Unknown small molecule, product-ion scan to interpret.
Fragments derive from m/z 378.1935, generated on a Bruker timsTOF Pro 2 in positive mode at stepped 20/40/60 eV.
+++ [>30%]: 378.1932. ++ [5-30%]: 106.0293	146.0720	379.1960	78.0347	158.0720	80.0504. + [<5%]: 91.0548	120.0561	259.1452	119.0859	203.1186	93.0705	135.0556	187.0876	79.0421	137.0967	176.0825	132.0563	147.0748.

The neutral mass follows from [M+H]+ as 378.1935 - 1.0073 = 377.1862 Da.
Q: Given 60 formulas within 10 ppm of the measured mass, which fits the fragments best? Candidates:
C18H24FN5O3 -0.3 ppm, 88%
C19H28N3O3P -1.6 ppm, 88%
C21H23N5O2 +2.8 ppm, 88%
Fragment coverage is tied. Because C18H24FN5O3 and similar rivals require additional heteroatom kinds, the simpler C21H23N5O2 is chosen (+2.8 ppm; RDBE 13).
Explained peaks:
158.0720 C9H8N3+, loss of C12H16N2O2
146.0720 C8H8N3+, loss of C13H16N2O2
120.0561 C6H6N3+, loss of C15H18N2O2
106.0293 C6H4NO+, loss of C15H20N4O
91.0548 C7H7+, loss of C14H17N5O2
80.0504 C5H6N+, loss of C16H18N4O2
78.0347 C5H4N+, loss of C16H20N4O2
Final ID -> N#Cc1cccnc1NC1CCOC1C1CCN(C(=O)c2ccncc2)CC1 | C21H23N5O2
